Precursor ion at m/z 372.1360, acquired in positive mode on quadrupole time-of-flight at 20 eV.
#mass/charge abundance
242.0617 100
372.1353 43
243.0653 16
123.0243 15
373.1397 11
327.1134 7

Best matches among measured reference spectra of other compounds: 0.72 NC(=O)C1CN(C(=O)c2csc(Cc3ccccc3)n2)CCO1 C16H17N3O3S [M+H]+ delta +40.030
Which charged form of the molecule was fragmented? [M+H]+
Mass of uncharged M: 371.1281
What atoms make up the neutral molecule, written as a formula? C19H18FN3O4
What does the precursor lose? CH3NO (formamide (or NH3 + CO)) to 327.1134
Report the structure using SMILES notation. NC(=O)C1CN(C(=O)c2cccc(NC(=O)c3ccc(F)cc3)c2)CCO1
Proposed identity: 4-[3-(4-fluorobenzamido)benzoyl]morpholine-2-carboxamide
